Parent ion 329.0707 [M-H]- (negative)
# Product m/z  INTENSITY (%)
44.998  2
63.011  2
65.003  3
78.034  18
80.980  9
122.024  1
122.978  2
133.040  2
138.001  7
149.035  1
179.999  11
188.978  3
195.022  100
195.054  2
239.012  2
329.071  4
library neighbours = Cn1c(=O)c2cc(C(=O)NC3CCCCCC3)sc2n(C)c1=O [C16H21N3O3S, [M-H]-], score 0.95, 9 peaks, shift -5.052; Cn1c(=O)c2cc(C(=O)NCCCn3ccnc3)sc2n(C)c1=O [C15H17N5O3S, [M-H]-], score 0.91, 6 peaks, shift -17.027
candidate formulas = C15H14N4O3S (-2.1 ppm), C15H17ClF2N2S (+3.3 ppm), C14H19Cl2F3O (+4.5 ppm), C8H20ClN6O2PS (-4.5 ppm), C15H11FN4O4 (+4.7 ppm); 40 CHNOPSFCl formulas within 5 ppm
formula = C15H14N4O3S
fragments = 195.022 C8H7N2O2S-; 179.999 C7H4N2O2S-; 78.034 C5H4N-
smiles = Cn1c(=O)c2cc(C(=O)NCc3cccnc3)sc2n(C)c1=O
instrument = Orbitrap ID-X
collision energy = NCE 20/30/60 merged
